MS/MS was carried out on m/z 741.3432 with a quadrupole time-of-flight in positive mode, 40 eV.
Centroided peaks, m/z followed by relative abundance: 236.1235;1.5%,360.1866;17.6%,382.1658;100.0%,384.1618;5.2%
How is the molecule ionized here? [2M+Na]+
Formula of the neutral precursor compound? C17H29NO5S
Determine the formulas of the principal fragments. 382.1658 C17H29NNaO5S+
Predicted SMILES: CC(C)C(C(=O)N1CCC(C)(C(=O)O)C1)S(=O)(=O)C1CCCCC1
